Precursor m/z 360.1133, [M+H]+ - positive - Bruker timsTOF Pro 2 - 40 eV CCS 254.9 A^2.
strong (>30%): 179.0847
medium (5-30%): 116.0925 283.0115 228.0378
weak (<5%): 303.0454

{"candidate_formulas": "C15H22ClN3O3S (-2.8 ppm), C18H18ClN3O3 (+6.6 ppm), C13H18F5N3OS (-8.5 ppm); 93 CHNOPSFCl formulas within 10 ppm", "formula": "C15H22ClN3O3S", "groups": "sulfonamide; urea; benzene ring; piperidine; aryl chloride", "smiles": "C1CN(C(=O)NCCc2cccc(Cl)c2)CCC1CS(N)(=O)=O"}
